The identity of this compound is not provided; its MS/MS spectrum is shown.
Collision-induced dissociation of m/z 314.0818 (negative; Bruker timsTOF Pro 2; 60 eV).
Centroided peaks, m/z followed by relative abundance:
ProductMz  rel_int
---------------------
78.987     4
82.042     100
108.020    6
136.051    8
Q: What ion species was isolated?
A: [M-H]-
Q: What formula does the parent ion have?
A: C12H16N3O5S-
Q: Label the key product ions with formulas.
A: 136.051 C6H6N3O-, 108.020 C4H2N3O-, 82.042 C3H4N3-, 78.987 CH3O2S-
Q: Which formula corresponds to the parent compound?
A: C12H17N3O5S
Q: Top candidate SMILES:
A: CS(=O)(=O)CCn1ccc(NC(=O)C2(C(=O)O)CCC2)n1
